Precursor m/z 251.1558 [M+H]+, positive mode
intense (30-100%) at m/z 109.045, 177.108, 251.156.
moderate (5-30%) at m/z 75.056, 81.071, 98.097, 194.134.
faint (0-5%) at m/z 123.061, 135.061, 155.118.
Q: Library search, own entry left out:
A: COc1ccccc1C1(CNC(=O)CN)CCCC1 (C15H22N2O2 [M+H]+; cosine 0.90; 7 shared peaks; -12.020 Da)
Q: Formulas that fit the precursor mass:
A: C14H19FN2O (+1.5 ppm), C12H24FO2P (-5.1 ppm), C17H18N2 (+6.1 ppm), C9H22N4O2S (+8.7 ppm); 9 CHNOPSFCl formulas within 10 ppm
Q: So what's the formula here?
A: C14H19FN2O
Q: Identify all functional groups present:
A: urea; benzene ring; aryl fluoride
Q: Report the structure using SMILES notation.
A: CNC(=O)NCC1(c2ccc(F)cc2)CCCC1
Q: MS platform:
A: Bruker timsTOF Pro 2
Q: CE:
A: 20 eV
Q: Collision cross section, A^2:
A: 156.7
